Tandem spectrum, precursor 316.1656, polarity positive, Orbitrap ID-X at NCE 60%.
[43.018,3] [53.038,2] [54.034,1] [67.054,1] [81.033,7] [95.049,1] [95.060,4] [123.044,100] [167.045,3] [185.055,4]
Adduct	[M+H]+
Formula	C17H21N3O3
Precursor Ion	C17H22N3O3+
Fragments	123.044 C7H7O2+, 95.060 C5H7N2+, 81.033 C5H5O+, 43.018 C2H3O+
Rdbe	9
Smiles	Cc1ccc(OC2CCCN(C(=O)c3cc(C)oc3C)C2)nn1
